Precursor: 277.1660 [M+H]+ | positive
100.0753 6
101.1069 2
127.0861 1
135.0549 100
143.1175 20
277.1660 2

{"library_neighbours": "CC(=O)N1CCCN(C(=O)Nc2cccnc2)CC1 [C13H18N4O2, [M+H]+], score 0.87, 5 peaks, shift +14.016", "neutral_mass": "276.1586", "formula": "C14H20N4O2", "fragments": "143.1175 C7H15N2O+, 135.0549 C7H7N2O+, 100.0753 C5H10NO+", "smiles": "n1ccc(NC(=O)N2CCCN(C(C)=O)CC2)c(C)c1", "instrument": "Orbitrap ID-X", "collision_energy": "NCE 30"}
